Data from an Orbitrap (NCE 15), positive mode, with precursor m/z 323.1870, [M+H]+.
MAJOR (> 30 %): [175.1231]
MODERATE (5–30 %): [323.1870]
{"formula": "C19H22N4O", "smiles": "CCN(CC)c1ccc(C=Nn2c(C)cc(C)c(C#N)c2=O)cc1"}
